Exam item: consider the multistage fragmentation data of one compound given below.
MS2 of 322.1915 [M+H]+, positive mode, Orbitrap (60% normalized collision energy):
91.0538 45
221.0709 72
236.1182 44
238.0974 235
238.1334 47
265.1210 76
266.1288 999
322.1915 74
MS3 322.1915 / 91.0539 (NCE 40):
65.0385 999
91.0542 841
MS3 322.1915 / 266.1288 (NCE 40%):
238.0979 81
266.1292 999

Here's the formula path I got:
C20H24N3O+, minus C13H17N3O gives C7H7+
C20H24N3O+, minus C4H8 gives C16H16N3O+
{"formula": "C20H23N3O", "smiles": "CCCCOc1ccc(-c2c(C#N)c(N)nc3c2CCCC3)cc1"}
